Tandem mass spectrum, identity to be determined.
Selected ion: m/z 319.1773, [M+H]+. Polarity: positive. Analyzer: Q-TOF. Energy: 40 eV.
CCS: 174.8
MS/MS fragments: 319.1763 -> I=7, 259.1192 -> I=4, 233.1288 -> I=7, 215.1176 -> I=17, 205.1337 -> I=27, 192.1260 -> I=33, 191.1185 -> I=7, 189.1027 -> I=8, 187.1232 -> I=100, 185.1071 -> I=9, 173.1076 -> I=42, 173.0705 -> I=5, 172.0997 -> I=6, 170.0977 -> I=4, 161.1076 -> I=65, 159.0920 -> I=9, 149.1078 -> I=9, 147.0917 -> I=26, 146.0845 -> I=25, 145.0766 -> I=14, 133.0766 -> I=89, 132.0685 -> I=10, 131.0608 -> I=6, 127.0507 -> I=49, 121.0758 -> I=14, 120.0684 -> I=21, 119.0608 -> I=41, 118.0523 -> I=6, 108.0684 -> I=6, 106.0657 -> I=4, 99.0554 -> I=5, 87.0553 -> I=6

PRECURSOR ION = C16H23N4O3+
FORMULA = C16H22N4O3
SMILES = C1(O)CCN(c2ccccc2NCC(=O)N2CCNC2=O)CC1
